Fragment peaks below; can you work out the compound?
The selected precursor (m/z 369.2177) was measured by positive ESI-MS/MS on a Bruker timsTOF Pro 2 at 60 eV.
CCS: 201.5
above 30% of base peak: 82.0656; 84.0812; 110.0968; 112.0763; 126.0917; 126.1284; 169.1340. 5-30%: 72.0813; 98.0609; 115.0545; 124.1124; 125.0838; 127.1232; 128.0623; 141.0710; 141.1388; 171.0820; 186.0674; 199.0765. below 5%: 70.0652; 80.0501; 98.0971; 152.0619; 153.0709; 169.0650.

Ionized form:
[M+H]+
Monoisotopic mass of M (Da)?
368.2100
Major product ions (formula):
169.1340 C9H17N2O+, 141.0710 C11H9+, 126.1284 C8H16N+, 126.0917 C7H12NO+, 112.0763 C6H10NO+, 110.0968 C7H12N+, 84.0812 C5H10N+, 82.0656 C5H8N+
Give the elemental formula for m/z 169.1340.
C9H17N2O+
Neutral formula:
C22H28N2O3
DBE:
10
Which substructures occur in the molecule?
amide; tertiary amine; benzene ring; piperidine
What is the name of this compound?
2-(4-phenoxyphenoxy)-N-[1-(propan-2-yl)piperidin-4-yl]acetamide
Suggested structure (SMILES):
CC(C)N1CCC(NC(=O)COc2ccc(Oc3ccccc3)cc2)CC1
